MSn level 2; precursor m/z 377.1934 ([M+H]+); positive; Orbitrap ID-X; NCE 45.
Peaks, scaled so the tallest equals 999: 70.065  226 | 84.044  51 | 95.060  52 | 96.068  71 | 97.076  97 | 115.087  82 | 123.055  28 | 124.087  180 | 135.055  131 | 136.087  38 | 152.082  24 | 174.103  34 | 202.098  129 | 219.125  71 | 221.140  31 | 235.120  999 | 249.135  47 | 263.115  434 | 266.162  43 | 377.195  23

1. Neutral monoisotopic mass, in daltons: 376.1859
2. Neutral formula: C17H24N6O4
3. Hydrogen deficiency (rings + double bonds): 9
4. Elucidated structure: Cn1cncc1CC(NC(=O)C1CCC(=O)N1)C(=O)N1CCCC1C(N)=O
